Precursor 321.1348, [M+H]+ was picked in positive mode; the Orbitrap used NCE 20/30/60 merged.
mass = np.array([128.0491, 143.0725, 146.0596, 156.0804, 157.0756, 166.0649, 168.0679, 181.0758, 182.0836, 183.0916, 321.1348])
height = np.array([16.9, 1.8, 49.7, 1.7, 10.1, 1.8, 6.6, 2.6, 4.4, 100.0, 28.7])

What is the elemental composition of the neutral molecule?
C18H16N4O2
Candidate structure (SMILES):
NC(=O)c1cc(OC2CN(c3ccc4ccccc4n3)C2)ccn1
